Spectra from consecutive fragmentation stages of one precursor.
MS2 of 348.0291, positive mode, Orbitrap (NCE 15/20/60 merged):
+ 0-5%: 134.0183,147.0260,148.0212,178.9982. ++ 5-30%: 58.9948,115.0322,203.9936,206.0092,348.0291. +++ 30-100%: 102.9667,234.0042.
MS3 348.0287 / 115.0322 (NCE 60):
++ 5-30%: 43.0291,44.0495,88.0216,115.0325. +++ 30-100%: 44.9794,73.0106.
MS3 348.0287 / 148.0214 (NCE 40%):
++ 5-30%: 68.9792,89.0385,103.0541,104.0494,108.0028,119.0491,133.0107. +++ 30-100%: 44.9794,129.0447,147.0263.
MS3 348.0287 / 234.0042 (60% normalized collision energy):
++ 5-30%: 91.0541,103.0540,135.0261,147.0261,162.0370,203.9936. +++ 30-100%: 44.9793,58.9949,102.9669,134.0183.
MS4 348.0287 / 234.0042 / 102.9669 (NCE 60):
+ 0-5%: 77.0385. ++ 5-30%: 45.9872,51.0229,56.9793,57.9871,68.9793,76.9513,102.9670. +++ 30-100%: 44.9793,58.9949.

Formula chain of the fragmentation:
C15H14N3OS3+, minus C11H7NOS2 gives C4H7N2S+
C15H14N3OS3+, minus C4H6N2S gives C11H8NOS2+
adduct	[M+H]+
formula	C15H13N3OS3
smiles	Cc1csc(NC(=O)CSc2nc(-c3ccccc3)cs2)n1
